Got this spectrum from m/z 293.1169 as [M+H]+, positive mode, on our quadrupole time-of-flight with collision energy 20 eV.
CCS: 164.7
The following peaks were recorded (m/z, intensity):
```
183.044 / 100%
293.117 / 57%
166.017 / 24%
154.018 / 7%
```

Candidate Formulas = C11H20N2O5S (+1.1 ppm), C14H17ClN4O (+1.8 ppm), C11H18ClFN4O2 (-2.1 ppm), C17H15F3O (+7.3 ppm), C15H12N6O (+8.1 ppm); 41 CHNOPSFCl formulas within 10 ppm
Formula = C14H17ClN4O
Name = N-({8-chloro-[1,2,4]triazolo[4,3-a]pyridin-3-yl}methyl)-2,4-dimethylpent-4-enamide
Smiles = C=C(C)CC(C)C(=O)NCc1nnc2c(Cl)cccn12
